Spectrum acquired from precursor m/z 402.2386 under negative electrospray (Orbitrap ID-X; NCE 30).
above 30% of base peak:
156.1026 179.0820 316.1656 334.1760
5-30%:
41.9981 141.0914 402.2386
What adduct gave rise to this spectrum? [M-H]-
State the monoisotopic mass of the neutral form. 403.2471
Candidate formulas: C16H34N7O3P (-0.5 ppm), C22H33N3O4 (-3.1 ppm), C13H35FN7O4P (-3.3 ppm), C18H29N9O2 (+3.6 ppm); 22 CHNOPSFCl formulas within 5 ppm
From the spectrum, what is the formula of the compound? C22H33N3O4
Neutral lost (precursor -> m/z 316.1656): C5H10O
What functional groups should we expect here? ester; amide; secondary amine; pyridine
Top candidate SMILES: O=C(CCc1ccc(CNC(C(=O)OC2CCCC2)C2CCCCC2)cn1)NO
What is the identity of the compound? HDAC-IN-3
